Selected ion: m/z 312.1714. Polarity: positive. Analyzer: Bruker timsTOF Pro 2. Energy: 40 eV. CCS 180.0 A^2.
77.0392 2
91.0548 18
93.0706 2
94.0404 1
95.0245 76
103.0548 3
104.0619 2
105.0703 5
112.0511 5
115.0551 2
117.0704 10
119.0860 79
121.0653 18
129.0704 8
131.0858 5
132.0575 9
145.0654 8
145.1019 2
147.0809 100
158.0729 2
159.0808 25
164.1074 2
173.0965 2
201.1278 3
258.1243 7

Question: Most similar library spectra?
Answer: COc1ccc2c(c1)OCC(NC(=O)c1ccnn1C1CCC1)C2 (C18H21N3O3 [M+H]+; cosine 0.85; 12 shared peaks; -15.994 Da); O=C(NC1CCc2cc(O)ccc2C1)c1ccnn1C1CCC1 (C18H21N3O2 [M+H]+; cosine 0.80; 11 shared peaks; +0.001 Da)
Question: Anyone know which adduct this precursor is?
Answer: [M+H]+
Question: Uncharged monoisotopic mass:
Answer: 311.1634
Question: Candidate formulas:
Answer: C11H21N9S (+0.2 ppm), C18H21N3O2 (+2.4 ppm), C8H19F2N9O2 (+3.7 ppm); 24 CHNOPSFCl formulas within 10 ppm
Question: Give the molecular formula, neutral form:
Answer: C18H21N3O2
Question: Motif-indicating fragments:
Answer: 91.0548 = benzyl/tropylium
Question: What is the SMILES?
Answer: O=C(NC1COc2c(C)cccc2C1)c1ccnn1C1CCC1
